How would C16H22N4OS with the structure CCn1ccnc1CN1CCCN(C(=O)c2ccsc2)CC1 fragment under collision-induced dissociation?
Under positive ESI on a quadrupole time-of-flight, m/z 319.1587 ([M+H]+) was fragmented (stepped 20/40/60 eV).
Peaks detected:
Peak m/z | RA | label
81.0457 | 20 | C4H5N2+
82.9960 | 2 | C4H3S+
109.0766 | 100 | C6H9N2+
110.9905 | 41 | C5H3OS+
168.0487 | 4 | C8H10NOS+
180.0484 | 49 | C9H10NOS+
223.0906 | 13 | C11H15N2OS+
319.1596 | 80 | C16H23N4OS+
CCS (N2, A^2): 173.0
